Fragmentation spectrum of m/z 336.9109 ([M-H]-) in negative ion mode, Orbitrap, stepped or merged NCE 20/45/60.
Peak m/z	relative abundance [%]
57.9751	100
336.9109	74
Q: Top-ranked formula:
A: C12H7BrN2OS2
Q: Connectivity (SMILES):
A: O=c1[nH]c(=S)[nH]c2scc(-c3ccc(Br)cc3)c12
Q: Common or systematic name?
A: 5-(4-bromophenyl)-2-thioxo-2,3-dihydrothieno[2,3-d]pyrimidin-4(1H)-one
